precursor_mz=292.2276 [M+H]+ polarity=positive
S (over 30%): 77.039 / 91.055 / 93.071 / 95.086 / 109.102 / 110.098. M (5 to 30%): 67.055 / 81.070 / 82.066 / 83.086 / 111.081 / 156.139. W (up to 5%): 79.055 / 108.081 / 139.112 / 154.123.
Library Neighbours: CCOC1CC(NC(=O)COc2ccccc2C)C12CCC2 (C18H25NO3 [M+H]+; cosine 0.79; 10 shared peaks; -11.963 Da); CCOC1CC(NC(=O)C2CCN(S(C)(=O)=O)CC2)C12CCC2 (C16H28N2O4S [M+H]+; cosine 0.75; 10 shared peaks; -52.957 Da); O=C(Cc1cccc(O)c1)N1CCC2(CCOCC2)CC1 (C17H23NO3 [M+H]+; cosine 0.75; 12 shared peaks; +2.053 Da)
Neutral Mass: 291.2198
Formula: C18H29NO2
Smiles: CCOC1CC(NC(=O)CC2CC3CCC2C3)C12CCC2
Instrument: Bruker timsTOF Pro 2
Collision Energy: 40 eV
Ccs: 176.7
